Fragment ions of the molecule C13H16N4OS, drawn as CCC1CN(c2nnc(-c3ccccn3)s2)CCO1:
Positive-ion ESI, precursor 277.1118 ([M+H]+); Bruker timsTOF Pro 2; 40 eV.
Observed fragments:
78.0352 (rel. int. 31) [C5H4N+]
86.0072 (rel. int. 7)
104.0380 (rel. int. 24)
105.0455 (rel. int. 56)
122.0068 (rel. int. 4)
124.0226 (rel. int. 9)
136.0223 (rel. int. 4)
137.0174 (rel. int. 7) [C6H5N2S+]
138.0254 (rel. int. 7) [C6H6N2S+]
146.0719 (rel. int. 6)
162.0125 (rel. int. 44) [C7H4N3S+]
179.0393 (rel. int. 13) [C7H7N4S+]
190.0443 (rel. int. 5) [C9H8N3S+]
191.0393 (rel. int. 27) [C8H7N4S+]
205.0547 (rel. int. 100) [C9H9N4S+]
217.0551 (rel. int. 11) [C10H9N4S+]
223.0658 (rel. int. 17) [C9H11N4OS+]
233.0866 (rel. int. 12) [C11H13N4S+]
235.0657 (rel. int. 9) [C10H11N4OS+]
277.1127 (rel. int. 17) [C13H17N4OS+]
